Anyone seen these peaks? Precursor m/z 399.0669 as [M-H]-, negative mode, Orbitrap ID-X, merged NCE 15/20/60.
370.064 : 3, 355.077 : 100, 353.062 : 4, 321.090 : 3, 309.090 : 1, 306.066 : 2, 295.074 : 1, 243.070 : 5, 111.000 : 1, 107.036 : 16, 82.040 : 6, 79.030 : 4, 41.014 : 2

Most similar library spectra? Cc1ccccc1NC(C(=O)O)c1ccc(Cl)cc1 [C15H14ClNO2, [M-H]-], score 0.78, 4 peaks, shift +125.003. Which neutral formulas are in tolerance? C13H22Cl2N4O4S (+0.7 ppm), C14H17ClF4N4OS (-1.5 ppm), C14H14ClF5N4O2 (+4.1 ppm), C18H18ClFO7 (+4.2 ppm), C19H17ClN4O2S (-4.7 ppm); 115 CHNOPSFCl formulas within 5 ppm. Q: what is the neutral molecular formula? C19H17ClN4O2S. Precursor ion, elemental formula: C19H16ClN4O2S-. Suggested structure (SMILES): Cc1sc2c(c1C)C(c1ccc(Cl)cc1)=NC(CC(=O)O)c1nnc(C)n1-2.
